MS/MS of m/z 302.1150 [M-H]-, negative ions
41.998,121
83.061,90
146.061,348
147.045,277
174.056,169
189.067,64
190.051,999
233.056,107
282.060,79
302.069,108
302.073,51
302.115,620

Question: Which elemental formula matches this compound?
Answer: C15H17N3O4
Question: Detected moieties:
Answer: carboxylic acid, amide, benzene ring
Question: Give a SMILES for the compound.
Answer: C(CC(=O)Nc1ccc(C(=O)O)cc1)c1nc(C(C)C)no1
Question: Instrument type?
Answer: Orbitrap ID-X
Question: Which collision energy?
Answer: NCE 20%
